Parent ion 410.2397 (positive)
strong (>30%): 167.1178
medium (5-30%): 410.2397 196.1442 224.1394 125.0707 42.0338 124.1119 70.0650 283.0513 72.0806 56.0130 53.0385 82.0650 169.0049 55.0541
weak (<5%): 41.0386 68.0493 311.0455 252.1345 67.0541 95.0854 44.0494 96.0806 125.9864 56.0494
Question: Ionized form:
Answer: [M+H]+
Question: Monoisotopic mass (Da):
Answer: 409.2325
Question: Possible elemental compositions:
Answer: C19H31N5O5 (-0.2 ppm), C22H36ClN3S (+1.4 ppm), C20H38ClFNO2P (+2.8 ppm), C20H32FN5OS (+3.1 ppm), C22H30F3N3O (-4.1 ppm); 26 CHNOPSFCl formulas within 5 ppm
Question: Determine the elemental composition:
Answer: C19H31N5O5
Question: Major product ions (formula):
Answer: 224.1394 C11H18N3O2+; 196.1442 C10H18N3O+; 167.1178 C9H15N2O+
Question: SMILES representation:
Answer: O=C(CN1C(=O)NC2(CCN(CCC)CC2)C1=O)N1CCN(C(=O)OCC)CC1
Question: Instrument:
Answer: Orbitrap ID-X, MSn scans merged into one pseudo-MS2
Question: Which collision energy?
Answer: stepped or merged NCE 20/40/45/60
